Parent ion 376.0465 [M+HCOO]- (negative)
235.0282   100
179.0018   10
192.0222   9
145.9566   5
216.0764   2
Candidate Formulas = C13H15Cl2N3O3 (-2.3 ppm), C7H9F4N7O2S (+2.5 ppm), C10H14ClF3N3O2P (+5.7 ppm), C9H19Cl2N5S2 (+7.3 ppm); 89 CHNOPSFCl formulas within 10 ppm
Formula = C13H15Cl2N3O3
Smiles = NC(=O)CC1(O)CCCN(C(=O)c2c(Cl)cncc2Cl)C1
Instrument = Bruker timsTOF Pro 2
Collision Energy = 40 eV
Ccs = 173.8
